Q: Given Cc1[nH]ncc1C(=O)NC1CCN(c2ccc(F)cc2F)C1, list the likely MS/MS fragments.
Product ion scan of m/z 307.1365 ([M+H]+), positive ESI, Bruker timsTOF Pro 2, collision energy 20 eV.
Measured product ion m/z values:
peak_list = {307.1377: 999, 109.0403: 624, 199.1050: 447, 182.0785: 117}
